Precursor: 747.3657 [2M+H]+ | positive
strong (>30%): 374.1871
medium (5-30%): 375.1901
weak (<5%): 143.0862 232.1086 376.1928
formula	C23H23N3O2
fragments	374.1871 C23H24N3O2+, 143.0862 C11H11+
smiles	O=C(NCC1C2Cc3ccccc3C12)N1CCC2(C1)C(=O)Nc1ccccc12
instrument	Bruker timsTOF Pro 2
collision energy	20 eV
ccs	268.3
